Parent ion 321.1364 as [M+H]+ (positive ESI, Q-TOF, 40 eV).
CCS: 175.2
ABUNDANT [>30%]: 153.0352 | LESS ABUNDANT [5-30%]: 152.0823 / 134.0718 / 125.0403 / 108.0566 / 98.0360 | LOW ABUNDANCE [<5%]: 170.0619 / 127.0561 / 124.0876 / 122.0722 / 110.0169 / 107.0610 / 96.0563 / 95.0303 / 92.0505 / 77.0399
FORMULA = C15H17FN4O3
SMILES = COc1cccc(C(=O)NCC2CCC(c3ncn[nH]3)O2)c1F
